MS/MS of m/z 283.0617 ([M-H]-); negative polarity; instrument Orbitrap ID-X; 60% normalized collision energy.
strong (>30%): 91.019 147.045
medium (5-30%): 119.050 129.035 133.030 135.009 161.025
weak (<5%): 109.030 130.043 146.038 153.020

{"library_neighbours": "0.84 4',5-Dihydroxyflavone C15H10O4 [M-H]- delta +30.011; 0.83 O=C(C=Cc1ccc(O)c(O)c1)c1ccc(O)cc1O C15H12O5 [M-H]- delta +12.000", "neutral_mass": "284.0685", "formula": "C16H12O5", "precursor_ion": "C16H11O5-", "fragments": "161.025 C9H5O3-, 147.045 C9H7O2-, 146.038 C9H6O2-, 135.009 C7H3O3-, 133.030 C8H5O2-, 129.035 C9H5O-, 119.050 C8H7O-, 91.019 C6H3O-", "class": "Homoisoflavonoids", "smiles": "O=C1C(=Cc2ccc(O)c(O)c2)COc2cc(O)ccc21", "name": "Sappanone a", "main_genus": "Biancaea"}
